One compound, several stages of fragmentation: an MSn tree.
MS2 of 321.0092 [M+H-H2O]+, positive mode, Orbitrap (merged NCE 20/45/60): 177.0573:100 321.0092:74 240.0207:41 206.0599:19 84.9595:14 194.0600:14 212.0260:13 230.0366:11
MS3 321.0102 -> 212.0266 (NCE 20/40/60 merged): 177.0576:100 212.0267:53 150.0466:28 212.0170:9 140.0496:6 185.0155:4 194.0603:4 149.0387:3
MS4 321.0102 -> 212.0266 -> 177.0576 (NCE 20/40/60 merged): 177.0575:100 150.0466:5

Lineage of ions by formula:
C14H10ClN2O3S+ -(CH3NO3S)-> C13H7ClN+ -(Cl)-> C13H7N+
Formula: C14H11ClN2O4S
Smiles: NS(=O)(=O)c1cc(C2(O)NC(=O)c3ccccc32)ccc1Cl
Name: chlorthalidone
